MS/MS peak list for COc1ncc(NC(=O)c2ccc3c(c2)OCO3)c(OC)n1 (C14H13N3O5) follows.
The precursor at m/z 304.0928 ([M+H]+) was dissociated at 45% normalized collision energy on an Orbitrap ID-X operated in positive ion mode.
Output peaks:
**major [> 30 %]** 149.023
**moderate [5–30 %]** 72.044, 182.056, 304.093
**minor [≤ 5 %]** 98.047, 156.077, 157.060, 160.039, 215.045, 272.067
